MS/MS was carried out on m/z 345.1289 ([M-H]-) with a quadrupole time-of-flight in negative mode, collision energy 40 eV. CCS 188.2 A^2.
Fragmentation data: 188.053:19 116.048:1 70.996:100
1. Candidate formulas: C15H21ClF2N4O (-2.9 ppm), C18H22N2O3S (+3.1 ppm), C13H28FO5PS (-5.0 ppm); 79 CHNOPSFCl formulas within 10 ppm
2. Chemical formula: C18H22N2O3S
3. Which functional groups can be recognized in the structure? carboxylic acid; amide; benzene ring; thiazole
4. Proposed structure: C(C(C)C(=O)O)N(CC)C(=O)c1sc(Cc2ccccc2)nc1C
